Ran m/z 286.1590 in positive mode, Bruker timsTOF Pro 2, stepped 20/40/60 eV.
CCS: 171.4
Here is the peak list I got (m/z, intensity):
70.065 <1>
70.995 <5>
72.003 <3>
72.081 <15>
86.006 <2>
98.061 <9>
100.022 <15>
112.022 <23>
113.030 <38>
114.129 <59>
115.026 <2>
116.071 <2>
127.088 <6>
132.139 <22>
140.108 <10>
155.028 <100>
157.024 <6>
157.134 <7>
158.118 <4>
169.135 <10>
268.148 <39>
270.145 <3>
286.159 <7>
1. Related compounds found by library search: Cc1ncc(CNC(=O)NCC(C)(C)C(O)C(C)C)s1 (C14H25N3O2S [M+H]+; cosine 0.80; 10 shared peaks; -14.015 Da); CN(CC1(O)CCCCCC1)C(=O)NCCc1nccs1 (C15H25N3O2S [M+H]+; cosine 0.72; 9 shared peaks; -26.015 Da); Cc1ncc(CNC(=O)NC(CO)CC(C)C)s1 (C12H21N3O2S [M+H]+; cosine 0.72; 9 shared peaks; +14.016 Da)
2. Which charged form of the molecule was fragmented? [M+H]+
3. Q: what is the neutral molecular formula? C13H23N3O2S
4. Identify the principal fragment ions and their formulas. 268.148 C13H22N3OS+, 155.028 C6H7N2OS+, 132.139 C7H18NO+, 114.129 C7H16N+, 113.030 C5H7NS+, 112.022 C5H6NS+, 100.022 C4H6NS+, 72.081 C4H10N+
5. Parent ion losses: H2O (water) to 268.148
6. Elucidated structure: Cc1ncc(CNC(=O)N(CC(C)(C)O)C(C)C)s1
7. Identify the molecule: 3-(2-hydroxy-2-methylpropyl)-1-[(2-methyl-1,3-thiazol-5-yl)methyl]-3-(propan-2-yl)urea
